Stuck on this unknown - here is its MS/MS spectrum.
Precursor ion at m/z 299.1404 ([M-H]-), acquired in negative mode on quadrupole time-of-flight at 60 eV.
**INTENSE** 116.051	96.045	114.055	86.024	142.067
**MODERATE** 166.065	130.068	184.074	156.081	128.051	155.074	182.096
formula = C17H20N2O3
smiles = C(=O)(O)C1(NC(=O)CCCc2c[nH]c3ccccc23)CCC1
name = 1-[4-(1H-indol-3-yl)butanamido]cyclobutane-1-carboxylic acid
